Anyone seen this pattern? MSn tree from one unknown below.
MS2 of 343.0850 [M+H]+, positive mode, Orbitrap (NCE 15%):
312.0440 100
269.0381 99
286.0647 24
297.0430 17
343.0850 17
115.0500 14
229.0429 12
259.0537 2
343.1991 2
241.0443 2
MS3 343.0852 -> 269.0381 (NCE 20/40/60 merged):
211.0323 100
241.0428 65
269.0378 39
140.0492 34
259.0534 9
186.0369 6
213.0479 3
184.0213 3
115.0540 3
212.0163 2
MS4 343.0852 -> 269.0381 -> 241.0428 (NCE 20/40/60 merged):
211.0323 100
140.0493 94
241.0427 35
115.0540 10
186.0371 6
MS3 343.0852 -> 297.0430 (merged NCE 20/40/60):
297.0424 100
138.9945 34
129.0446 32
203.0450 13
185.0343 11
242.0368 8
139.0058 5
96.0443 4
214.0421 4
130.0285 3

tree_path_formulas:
C16H15N4O3S+ -(C2H6N2O)-> C14H9N2O2S+ -(CO)-> C13H9N2OS+
C16H15N4O3S+ -(C2H6O)-> C14H9N4O2S+
1. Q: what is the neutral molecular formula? C16H14N4O3S
2. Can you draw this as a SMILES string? CNC(=O)NC(=O)Cn1cnc2sc(-c3ccccc3)cc2c1=O
